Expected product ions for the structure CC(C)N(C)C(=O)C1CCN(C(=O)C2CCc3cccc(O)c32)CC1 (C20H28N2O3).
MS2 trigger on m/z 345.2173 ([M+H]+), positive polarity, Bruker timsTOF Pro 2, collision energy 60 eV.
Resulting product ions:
| m/z | rel. int. | ion |
|---|---|---|
| 133.0652 | 100 | C9H9O+ |
| 131.0492 | 4 | C9H7O+ |
| 115.0547 | 5 | C9H7+ |
| 112.0763 | 18 | C6H10NO+ |
| 105.0702 | 55 | C8H9+ |
| 103.0547 | 10 | C8H7+ |
| 94.0657 | 4 | C6H8N+ |
| 84.0811 | 14 | C5H10N+ |
| 79.0547 | 6 | C6H7+ |
| 77.0391 | 7 | C6H5+ |
